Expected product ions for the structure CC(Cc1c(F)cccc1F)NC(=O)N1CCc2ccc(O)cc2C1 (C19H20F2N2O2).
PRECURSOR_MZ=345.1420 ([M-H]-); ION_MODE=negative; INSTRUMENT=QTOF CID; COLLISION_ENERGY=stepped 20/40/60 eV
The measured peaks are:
119.0506 28 C8H7O-
127.0367 5 C7H5F2-
146.0612 2 C9H8NO-
148.0769 84 C9H10NO-
345.1420 100 C19H19F2N2O2-
